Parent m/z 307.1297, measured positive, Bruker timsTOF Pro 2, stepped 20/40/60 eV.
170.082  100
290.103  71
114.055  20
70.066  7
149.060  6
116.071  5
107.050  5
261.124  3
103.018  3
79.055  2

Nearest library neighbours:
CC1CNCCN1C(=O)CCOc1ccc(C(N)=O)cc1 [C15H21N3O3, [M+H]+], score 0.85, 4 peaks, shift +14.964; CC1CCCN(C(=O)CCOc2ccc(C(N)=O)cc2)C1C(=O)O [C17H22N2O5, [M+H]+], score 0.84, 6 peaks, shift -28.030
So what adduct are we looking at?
[M+H]+
Neutral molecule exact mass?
306.1216
Formulas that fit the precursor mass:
C15H18N2O5 (+2.8 ppm), C10H19ClF4N4 (-3.3 ppm), C15H18F4O2 (-6.1 ppm), C12H22N2O5S (-8.2 ppm); 40 CHNOPSFCl formulas within 10 ppm
Top-ranked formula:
C15H18N2O5
Detected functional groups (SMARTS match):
carboxylic acid, amide, benzene ring, pyrrolidine
Title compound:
(2R)-1-[3-(4-carbamoylphenoxy)propanoyl]pyrrolidine-2-carboxylic acid
Predicted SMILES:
NC(=O)c1ccc(OCCC(=O)N2CCCC2C(=O)O)cc1
